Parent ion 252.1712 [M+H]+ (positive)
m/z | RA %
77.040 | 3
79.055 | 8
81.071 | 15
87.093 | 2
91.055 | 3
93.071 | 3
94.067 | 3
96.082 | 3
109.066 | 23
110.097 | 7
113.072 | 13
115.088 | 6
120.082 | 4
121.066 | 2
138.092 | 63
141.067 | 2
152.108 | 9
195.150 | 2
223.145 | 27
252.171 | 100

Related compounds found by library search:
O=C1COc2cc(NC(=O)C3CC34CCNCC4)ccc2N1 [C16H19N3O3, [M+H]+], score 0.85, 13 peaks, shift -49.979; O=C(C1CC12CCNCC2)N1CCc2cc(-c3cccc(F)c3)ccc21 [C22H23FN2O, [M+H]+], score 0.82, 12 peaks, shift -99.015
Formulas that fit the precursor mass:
C13H21N3O2 (+2.2 ppm), C10H22FN3O3 (-2.4 ppm), C11H26NO3P (-4.4 ppm), C12H26ClNO2 (-5.1 ppm); 5 CHNOPSFCl formulas within 10 ppm
Neutral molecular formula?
C13H21N3O2
What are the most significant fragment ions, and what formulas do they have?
223.145 C12H19N2O2+, 138.092 C8H12NO+, 109.066 C7H9O+
Can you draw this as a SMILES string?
CC1C(=O)NCCN1C(=O)C1CC12CCNCC2
Instrument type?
Bruker timsTOF Pro 2
CE:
stepped 20/40/60 eV
CCS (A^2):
161.0
